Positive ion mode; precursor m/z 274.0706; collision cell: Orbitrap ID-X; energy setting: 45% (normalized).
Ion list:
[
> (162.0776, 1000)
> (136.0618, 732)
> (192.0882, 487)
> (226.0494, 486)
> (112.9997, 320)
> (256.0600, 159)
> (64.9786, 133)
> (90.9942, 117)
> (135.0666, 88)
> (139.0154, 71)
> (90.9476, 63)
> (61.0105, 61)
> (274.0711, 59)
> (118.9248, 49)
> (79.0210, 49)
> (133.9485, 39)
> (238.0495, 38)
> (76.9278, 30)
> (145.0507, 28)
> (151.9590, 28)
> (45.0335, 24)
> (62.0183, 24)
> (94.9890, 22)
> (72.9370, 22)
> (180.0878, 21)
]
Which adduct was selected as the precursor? [M+H]+
Formula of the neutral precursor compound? C8H12N5O4P
Assigned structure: Nc1ncnc2c1ncn2CCOCP(=O)(O)O
Proposed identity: Adefovir
